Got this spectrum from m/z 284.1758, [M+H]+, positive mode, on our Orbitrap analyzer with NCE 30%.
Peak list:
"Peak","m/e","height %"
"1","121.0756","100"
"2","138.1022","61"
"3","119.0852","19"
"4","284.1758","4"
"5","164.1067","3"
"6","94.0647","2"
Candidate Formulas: C17H21N3O (+0.2 ppm), C9H23ClFN7 (-0.8 ppm), C9H25N5O3S (+2.5 ppm), C14H22FN3O2 (-3.8 ppm), C12H21F4N3 (+4.8 ppm); 6 CHNOPSFCl formulas within 5 ppm
Formula: C17H21N3O
Rdbe: 9
Smiles: CCc1cccc(CC(=O)NC2CCc3[nH]ncc3C2)c1
